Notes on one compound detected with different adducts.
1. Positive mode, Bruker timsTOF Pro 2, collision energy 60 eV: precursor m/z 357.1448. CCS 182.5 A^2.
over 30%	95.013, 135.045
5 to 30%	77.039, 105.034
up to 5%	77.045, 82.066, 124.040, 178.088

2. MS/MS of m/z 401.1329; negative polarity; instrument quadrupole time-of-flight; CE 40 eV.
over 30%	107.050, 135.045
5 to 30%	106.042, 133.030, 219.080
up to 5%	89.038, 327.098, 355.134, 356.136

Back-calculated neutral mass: 356.1375 from 357.1448 as [M+H]+, 356.1347 from 401.1329 as [M+HCOO]-.
Question: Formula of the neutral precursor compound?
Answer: C19H20N2O5
Question: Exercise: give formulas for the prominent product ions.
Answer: from the [M+HCOO]- precursor, 327.098 C17H15N2O5-; 135.045 C8H7O2-; 133.030 C8H5O2-; 107.050 C7H7O-; 106.042 C7H6O-
Question: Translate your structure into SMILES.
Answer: C(=O)(Cc1ccc2c(c1)OCO2)NC1CCN(C(=O)c2ccoc2)CC1
